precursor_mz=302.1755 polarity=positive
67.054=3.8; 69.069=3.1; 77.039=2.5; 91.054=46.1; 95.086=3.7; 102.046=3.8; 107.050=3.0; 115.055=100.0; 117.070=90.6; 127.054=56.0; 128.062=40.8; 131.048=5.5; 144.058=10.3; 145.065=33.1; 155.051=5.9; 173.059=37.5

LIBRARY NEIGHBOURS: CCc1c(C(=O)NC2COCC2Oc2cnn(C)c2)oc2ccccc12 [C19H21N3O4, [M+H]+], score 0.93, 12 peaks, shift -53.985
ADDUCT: [M+H]+
NEUTRAL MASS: 301.1678
CANDIDATE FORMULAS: C18H23NO3 (+1.4 ppm), C12H25F2NO5 (-6.2 ppm), C15H27NO3S (-9.8 ppm); 17 CHNOPSFCl formulas within 10 ppm
FORMULA: C18H23NO3
FRAGMENTS: 127.054 C10H7+; 117.070 C9H9+; 115.055 C9H7+
SMILES: CC1(C)CC(NC(=O)c2oc3ccccc3c2CC)CCO1
NAME: N-(2,2-dimethyloxan-4-yl)-3-ethyl-1-benzofuran-2-carboxamide
INSTRUMENT: Bruker timsTOF Pro 2
COLLISION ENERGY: 60 eV
CCS: 171.6
